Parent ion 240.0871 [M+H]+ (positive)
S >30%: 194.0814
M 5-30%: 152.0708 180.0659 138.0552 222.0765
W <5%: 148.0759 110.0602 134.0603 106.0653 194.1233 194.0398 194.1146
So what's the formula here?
C11H13NO5
Class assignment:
Organic oxygen compounds > Organooxygen compounds > Carbonyl compounds
What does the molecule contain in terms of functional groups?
carboxylic acid, ketone
SMILES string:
CC(=O)c1[nH]cc(CCC(=O)O)c1CC(=O)O
Which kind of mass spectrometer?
Orbitrap ID-X
Energy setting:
NCE 20
